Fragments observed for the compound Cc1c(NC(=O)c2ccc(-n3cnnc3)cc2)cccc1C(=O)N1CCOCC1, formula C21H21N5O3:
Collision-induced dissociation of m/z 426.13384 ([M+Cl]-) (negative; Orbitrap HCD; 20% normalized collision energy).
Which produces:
s (> 30 %): m/z 390.15717 [C21H20N5O3-]
m (5–30 %): m/z 44.99786 380.07855
